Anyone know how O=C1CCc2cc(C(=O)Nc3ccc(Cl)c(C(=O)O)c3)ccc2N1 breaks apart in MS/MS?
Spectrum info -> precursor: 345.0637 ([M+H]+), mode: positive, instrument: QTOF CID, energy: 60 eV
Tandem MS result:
(77.039, 8%)
(78.034, 3%)
(91.054, 38%)
(98.999, 3%)
(104.050, 23%)
(106.065, 3%)
(116.051, 2%)
(117.058, 34%)
(118.066, 100%)
(126.010, 3%)
(128.050, 2%)
(132.045, 5%)
(134.024, 2%)
(146.060, 49%)
(174.055, 74%)
